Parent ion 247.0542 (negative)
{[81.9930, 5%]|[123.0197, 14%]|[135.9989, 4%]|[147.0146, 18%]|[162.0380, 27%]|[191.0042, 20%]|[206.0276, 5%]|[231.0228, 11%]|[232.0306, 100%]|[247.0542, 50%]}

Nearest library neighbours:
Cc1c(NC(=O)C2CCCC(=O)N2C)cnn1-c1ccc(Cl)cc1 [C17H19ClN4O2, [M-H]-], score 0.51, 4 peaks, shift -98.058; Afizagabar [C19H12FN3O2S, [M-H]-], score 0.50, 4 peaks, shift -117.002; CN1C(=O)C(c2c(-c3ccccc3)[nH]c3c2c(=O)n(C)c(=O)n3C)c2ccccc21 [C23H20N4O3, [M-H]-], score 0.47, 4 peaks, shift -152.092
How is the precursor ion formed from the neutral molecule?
[M-H]-
Monoisotopic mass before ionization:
248.0619
Give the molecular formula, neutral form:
C12H12N2O2S
Assign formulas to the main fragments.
232.0306 C11H8N2O2S-, 231.0228 C11H7N2O2S-, 123.0197 C5H3N2O2-
Identify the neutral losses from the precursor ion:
CH3 (a methyl radical) to 232.0306
Assigned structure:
CSc1ccc(C(=O)c2[nH]c(=O)[nH]c2C)cc1
Best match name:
Enoximone
Instrument:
Orbitrap ID-X
Energy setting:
NCE 30%
